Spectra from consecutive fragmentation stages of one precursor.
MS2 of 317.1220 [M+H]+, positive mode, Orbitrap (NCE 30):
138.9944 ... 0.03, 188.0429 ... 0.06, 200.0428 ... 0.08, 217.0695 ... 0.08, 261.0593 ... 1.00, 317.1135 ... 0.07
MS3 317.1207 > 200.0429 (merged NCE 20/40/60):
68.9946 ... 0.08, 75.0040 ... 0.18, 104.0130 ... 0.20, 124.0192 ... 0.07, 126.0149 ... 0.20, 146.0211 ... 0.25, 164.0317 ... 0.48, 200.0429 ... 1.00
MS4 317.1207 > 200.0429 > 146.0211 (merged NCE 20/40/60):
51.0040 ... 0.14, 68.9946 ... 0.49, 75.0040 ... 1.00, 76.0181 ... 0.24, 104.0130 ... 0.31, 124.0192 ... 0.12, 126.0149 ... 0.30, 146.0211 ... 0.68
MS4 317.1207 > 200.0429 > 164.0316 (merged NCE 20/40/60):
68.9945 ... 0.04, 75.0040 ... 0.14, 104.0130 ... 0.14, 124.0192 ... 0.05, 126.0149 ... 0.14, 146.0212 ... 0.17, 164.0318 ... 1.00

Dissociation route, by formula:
C13H16F3N4O2+ -(C5H11NO2)-> C8H5F3N3+ -(C2H2N2)-> C6H3F3N+
- Which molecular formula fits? C13H15F3N4O2
- Structure, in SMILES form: c1(CNC(=O)OC(C)(C)C)nnc2cc(C(F)(F)F)ccn12
